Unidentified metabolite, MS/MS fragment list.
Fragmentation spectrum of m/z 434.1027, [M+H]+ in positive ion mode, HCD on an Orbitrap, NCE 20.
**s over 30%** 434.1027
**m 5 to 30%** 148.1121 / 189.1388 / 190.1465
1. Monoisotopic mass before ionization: 433.0952
2. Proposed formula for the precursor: C20H24N3O2S3+
3. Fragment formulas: 190.1465 C12H18N2+; 189.1388 C12H17N2+; 148.1121 C10H14N+
4. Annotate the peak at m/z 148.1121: C10H14N+
5. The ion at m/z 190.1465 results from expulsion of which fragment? C8H6NO2S3
6. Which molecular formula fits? C20H23N3O2S3
7. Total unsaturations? 11
8. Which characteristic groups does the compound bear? aniline nitrogen, sulfonamide, benzene ring, piperazine, thiophene, thiazole
9. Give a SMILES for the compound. Cc1csc(-c2csc(S(=O)(=O)N3CCN(c4cccc(C)c4C)CC3)c2)n1
10. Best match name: 1-(2,3-DIMETHYLPHENYL)-4-{[4-(4-METHYL-1,3-THIAZOL-2-YL)THIOPHEN-2-YL]SULFONYL}PIPERAZINE
